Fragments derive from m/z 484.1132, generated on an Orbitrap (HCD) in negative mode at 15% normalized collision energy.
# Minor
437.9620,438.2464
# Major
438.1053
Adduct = [M+HCOO]-
Formula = C23H16F3N3O3
Fragments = 438.1053 C23H15F3N3O3-
Neutral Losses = CH2O2 (formic acid from the adduct) to 438.1053
Groups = amide, alcohol, benzene ring, pyrimidine, trifluoromethyl
Smiles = O=C(Nc1cccc(C(F)(F)F)c1)c1cccc2cc(Oc3cc(CO)ncn3)ccc12
